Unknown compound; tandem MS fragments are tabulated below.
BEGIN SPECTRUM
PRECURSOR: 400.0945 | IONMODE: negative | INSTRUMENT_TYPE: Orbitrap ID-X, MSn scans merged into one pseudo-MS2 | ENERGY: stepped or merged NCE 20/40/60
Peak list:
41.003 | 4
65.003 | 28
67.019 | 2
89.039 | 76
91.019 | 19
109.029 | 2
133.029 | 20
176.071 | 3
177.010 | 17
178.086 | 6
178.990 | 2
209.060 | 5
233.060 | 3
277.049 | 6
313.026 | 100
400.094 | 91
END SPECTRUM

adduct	[M-H]-
formula	C21H20ClNO5
smiles	Clc1ccccc1-c1cc(=O)c2c(O)cc(O)c(C3CCN(C)C3CO)c2o1
name	riviciclib
